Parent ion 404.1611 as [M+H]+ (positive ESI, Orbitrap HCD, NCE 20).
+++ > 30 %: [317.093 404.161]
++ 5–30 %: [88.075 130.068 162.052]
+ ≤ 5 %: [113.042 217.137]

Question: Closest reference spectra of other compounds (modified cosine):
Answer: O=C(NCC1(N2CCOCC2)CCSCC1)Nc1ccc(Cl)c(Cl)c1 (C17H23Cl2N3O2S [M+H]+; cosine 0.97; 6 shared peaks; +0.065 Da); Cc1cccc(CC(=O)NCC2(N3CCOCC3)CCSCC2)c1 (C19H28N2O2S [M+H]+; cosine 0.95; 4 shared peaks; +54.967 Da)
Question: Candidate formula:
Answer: C18H24F3N3O2S
Question: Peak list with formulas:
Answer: 317.093 C14H16F3N2OS+, 217.137 C10H21N2OS+, 162.052 C7H7F3N+, 130.068 C6H12NS+, 113.042 C6H9S+, 88.075 C4H10NO+
Question: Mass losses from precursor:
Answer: C4H9NO (morpholine) to 317.093
Question: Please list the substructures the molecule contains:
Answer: tertiary amine; urea; thioether; benzene ring; morpholine; trifluoromethyl
Question: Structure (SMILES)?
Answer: O=C(NCC1(N2CCOCC2)CCSCC1)Nc1ccccc1C(F)(F)F
